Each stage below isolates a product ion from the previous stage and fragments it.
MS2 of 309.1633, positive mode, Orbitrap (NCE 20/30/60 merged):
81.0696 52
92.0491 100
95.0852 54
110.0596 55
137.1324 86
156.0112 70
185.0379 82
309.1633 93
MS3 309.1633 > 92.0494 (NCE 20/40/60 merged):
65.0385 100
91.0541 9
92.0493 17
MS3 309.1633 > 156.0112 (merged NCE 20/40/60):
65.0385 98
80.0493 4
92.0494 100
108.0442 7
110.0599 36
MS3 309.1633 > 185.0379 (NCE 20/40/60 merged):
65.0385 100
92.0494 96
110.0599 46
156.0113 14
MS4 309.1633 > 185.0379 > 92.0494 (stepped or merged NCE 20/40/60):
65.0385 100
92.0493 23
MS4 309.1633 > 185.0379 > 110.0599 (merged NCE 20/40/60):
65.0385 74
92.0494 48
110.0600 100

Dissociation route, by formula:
C16H25N2O2S+ -(C10H19NO2S)-> C6H6N+
C16H25N2O2S+ -(C10H19N)-> C6H6NO2S+
C16H25N2O2S+ -(C9H16)-> C7H9N2O2S+ -(CH3NO2S)-> C6H6N+
Q: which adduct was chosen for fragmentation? [M+H]+. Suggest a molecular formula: C16H24N2O2S. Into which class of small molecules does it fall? Benzene and substituted derivatives / Benzenesulfonamides. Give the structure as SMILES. CC1(C)CC2CC(C)(CN2S(=O)(=O)c2cccc(N)c2)C1.
